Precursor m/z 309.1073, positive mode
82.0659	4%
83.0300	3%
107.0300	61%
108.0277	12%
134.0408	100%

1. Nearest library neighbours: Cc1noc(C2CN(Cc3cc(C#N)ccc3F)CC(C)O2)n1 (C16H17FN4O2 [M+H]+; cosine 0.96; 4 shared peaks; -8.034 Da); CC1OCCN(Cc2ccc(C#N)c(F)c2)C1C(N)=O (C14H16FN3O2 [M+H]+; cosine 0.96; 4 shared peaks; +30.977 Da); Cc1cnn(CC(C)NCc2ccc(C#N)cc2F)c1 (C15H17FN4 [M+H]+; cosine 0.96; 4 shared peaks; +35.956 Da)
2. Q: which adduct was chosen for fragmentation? [M+H]+
3. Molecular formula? C15H17FN2O2S
4. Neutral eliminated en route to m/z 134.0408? C7H13NO2S
5. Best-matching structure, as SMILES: N#Cc1cc(F)ccc1CN(C1CC1)C1CCS(=O)(=O)C1
6. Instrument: Bruker timsTOF Pro 2
7. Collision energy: 60 eV
8. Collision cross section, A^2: 164.6
